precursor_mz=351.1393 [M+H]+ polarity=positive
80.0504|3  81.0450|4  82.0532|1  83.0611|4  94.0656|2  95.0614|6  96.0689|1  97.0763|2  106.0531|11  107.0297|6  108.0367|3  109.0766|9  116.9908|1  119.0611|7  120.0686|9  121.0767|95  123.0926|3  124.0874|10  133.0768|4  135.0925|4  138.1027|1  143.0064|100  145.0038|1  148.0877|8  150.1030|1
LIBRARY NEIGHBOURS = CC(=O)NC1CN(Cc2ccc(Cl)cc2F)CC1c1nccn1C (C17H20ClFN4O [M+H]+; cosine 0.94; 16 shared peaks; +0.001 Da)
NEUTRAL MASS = 350.1310
CANDIDATE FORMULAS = C17H20ClFN4O (+3.0 ppm), C16H20FN4O2P (+3.5 ppm), C12H26ClF2N2O3P (-5.0 ppm), C15H24FO6P (+7.3 ppm); 81 CHNOPSFCl formulas within 10 ppm
FORMULA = C17H20ClFN4O
FRAGMENTS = 143.0064 C7H5ClF+, 124.0874 C6H10N3+, 120.0686 C7H8N2+, 108.0367 C7H5F+, 107.0297 C7H4F+, 106.0531 C6H6N2+, 83.0611 C4H7N2+, 81.0450 C4H5N2+
RDBE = 9
SMILES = CC(=O)NC1CN(Cc2cc(F)ccc2Cl)CC1c1nccn1C
INSTRUMENT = Bruker timsTOF Pro 2
COLLISION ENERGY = 60 eV
CCS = 176.4
